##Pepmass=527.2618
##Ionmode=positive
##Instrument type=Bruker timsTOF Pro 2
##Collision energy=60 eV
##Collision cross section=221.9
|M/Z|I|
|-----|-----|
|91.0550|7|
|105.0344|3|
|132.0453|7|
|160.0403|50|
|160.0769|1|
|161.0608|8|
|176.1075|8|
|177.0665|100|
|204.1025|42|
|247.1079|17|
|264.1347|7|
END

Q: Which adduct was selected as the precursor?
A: [2M+H]+
Q: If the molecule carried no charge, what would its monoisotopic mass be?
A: 263.1270
Q: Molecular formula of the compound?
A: C13H17N3O3
Q: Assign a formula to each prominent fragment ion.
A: 247.1079 C13H15N2O3+, 204.1025 C12H14NO2+, 177.0665 C9H9N2O2+, 161.0608 C10H9O2+, 160.0403 C9H6NO2+
Q: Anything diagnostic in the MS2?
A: 105.0344 = benzoyl, 91.0550 = benzyl/tropylium
Q: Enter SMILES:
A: NC(=O)NCc1ccc(C(=O)N2CCOCC2)cc1
